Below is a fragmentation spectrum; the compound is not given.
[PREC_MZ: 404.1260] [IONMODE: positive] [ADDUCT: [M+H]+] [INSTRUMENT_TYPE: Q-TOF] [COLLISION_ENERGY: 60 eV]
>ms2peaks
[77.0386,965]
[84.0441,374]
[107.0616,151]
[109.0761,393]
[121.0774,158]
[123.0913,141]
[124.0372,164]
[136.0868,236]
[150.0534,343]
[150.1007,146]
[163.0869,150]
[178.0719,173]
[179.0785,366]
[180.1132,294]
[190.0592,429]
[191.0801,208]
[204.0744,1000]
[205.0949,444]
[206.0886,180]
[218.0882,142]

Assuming [M+H]+, subtracting the adduct gives 404.1260 - 1.0073 = 403.1187 Da for the neutral.
160 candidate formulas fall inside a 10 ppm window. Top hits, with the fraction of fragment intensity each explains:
C17H18ClF4N5 +0.1 ppm, 100%
C16H19F2N3O7 -0.9 ppm, 100%
C12H15F6N7O2 -1.0 ppm, 100%
C15H14F5N7O +1.8 ppm, 100%
C17H20F3N3O3S +2.4 ppm, 100%
Although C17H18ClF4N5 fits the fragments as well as C17H20F3N3O3S does, the formula is C17H20F3N3O3S (+2.4 ppm, RDBE 8).
What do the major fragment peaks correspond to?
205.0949 C9H12F3N2+, loss of C8H9NO3S
204.0744 C8H9F3N3+, loss of C9H12O3S
180.1132 C9H14N3O+, loss of C8H7F3O2S
179.0785 C7H10F3N2+, loss of C10H11NO3S
109.0761 C6H9N2+, loss of C11H12F3NO3S
84.0441 C4H6NO+, loss of C13H15F3N2O2S
77.0386 C6H5+, loss of C11H16F3N3O3S; phenyl
Q: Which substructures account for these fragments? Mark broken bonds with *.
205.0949 *CC(*)c1c(C)nn(CC(F)(F)F)c1C
180.1132 *N1CCOCC1c1c(C)nn(*)c1C
179.0785 *c1c(C)nn(CC(F)(F)F)c1C
109.0761 *Cn1nc(C)c(*)c1C
Taken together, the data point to Cc1nn(CC(F)(F)F)c(C)c1C1COCCN1S(=O)(=O)c1ccccc1 (C17H20F3N3O3S).
